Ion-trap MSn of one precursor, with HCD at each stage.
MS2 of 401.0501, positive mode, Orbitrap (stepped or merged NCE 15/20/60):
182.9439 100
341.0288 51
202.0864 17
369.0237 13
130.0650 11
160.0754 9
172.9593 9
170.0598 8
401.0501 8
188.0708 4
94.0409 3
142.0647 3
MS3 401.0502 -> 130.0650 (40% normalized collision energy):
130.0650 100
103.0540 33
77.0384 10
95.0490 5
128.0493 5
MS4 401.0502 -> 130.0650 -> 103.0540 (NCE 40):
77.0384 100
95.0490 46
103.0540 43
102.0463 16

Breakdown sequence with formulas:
C19H18BrN2O3+ -(C10H10BrNO3)-> C9H8N+ -(CHN)-> C8H7+
adduct: [M+H]+
formula: C19H17BrN2O3
smiles: COC(=O)C(Cc1c[nH]c2ccccc12)NC(=O)c1ccc(Br)cc1
